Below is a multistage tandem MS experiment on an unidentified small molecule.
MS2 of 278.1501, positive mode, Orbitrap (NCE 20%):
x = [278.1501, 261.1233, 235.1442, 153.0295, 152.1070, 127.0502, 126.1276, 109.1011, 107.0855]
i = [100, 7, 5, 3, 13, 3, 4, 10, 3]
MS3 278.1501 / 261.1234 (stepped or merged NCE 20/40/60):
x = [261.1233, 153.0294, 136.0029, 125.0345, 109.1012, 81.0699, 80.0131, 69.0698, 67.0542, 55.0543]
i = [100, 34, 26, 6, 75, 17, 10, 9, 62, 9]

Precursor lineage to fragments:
C14H20N3O3+, minus H3N gives C14H17N2O3+
State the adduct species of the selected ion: [M+H]+
Deduce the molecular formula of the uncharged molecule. C14H19N3O3
Q: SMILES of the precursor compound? CC1(C)CC2CN(C(=O)Cc3cc(=O)[nH]c(=O)[nH]3)CC21
